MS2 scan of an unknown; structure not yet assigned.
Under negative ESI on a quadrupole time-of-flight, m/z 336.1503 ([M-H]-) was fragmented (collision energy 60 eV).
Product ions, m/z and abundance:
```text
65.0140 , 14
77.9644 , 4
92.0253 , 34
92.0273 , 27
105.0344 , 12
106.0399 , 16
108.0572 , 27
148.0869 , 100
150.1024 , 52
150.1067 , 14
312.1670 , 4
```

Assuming [M-H]-, subtracting the adduct gives 336.1503 + 1.0073 = 337.1576 Da for the neutral.
Exam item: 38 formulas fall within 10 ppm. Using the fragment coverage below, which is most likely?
C15H23N5O2S +1.0 ppm, 99%
C12H24FN5O3S -2.4 ppm, 99%
C10H18F3N9O -3.2 ppm, 97%
C10H24ClN9S +3.5 ppm, 97%
C13H28N3O3PS -3.9 ppm, 99%
Fragment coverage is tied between C15H23N5O2S and C12H24FN5O3S; the assignment is C15H23N5O2S (+1.0 ppm, RDBE 7).
Given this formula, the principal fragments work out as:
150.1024 C8H12N3-, loss of C7H10N2O2S
148.0869 C8H10N3-, loss of C7H12N2O2S
108.0572 C5H6N3-, loss of C10H16N2O2S
106.0399 C5H4N3-, loss of C10H18N2O2S
92.0253 C4H2N3-, loss of C11H20N2O2S
Compound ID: N-(4-butylpyrimidin-2-yl)-1-ethyl-3,5-dimethyl-1H-pyrazole-4-sulfonamide; molecular formula C15H23N5O2S; SMILES CCCCc1ccnc(NS(=O)(=O)c2c(C)nn(CC)c2C)n1
